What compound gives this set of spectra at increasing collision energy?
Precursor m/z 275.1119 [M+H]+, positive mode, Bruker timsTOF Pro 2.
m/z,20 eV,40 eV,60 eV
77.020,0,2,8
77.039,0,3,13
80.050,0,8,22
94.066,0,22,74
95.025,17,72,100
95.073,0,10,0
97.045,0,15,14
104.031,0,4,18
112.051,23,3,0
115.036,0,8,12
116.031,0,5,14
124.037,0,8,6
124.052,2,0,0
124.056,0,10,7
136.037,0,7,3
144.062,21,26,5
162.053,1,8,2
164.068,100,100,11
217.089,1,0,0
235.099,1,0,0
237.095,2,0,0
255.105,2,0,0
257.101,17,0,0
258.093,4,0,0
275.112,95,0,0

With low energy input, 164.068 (C7H9F3N+) is the prominent product ion; with high energy input, 95.025 (C4H3N2O+) is.
1. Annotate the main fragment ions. 257.101 C11H12F3N4+; 164.068 C7H9F3N+; 144.062 C7H8F2N+; 115.036 C6H5F2+; 112.051 C4H6N3O+; 104.031 C4H4F2N+; 95.025 C4H3N2O+; 94.066 C6H8N+
2. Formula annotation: C11H13F3N4O
3. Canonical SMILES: O=C(NCC12CNCC1(C(F)(F)F)C2)c1ccn[nH]1
